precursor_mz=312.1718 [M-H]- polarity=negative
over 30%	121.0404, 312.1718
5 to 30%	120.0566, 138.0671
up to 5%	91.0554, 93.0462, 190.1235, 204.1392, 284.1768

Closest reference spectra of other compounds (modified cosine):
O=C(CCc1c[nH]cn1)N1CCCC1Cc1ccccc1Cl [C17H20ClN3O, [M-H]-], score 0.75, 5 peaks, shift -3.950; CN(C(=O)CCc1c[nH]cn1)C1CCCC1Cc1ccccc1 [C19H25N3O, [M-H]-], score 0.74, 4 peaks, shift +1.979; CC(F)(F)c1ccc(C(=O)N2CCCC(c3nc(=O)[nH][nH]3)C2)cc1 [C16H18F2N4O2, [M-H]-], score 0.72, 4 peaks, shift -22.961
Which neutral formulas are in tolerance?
C18H23N3O2 (+0.2 ppm), C11H28FN5S2 (+6.6 ppm), C10H28ClN7S (-7.9 ppm); 26 CHNOPSFCl formulas within 10 ppm
Identify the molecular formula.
C18H23N3O2
Precursor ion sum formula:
C18H22N3O2-
Annotation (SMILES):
O=C(CCc1c[nH]cn1)N1CCCC1(CO)Cc1ccccc1
MS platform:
Bruker timsTOF Pro 2
Collision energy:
20/40/60 eV combined
CCS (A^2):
173.5
